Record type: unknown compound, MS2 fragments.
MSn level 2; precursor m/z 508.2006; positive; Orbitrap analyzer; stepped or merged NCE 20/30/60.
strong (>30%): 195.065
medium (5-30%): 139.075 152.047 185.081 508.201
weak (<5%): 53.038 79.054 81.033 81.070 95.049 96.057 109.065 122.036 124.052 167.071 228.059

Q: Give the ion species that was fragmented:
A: [M+H]+
Q: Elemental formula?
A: C26H29N5O4S
Q: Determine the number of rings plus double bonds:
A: 15
Q: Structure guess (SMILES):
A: COc1cc(C(=O)Nc2ccccc2-c2cn3c(CN4CCNCC4)csc3n2)cc(OC)c1OC
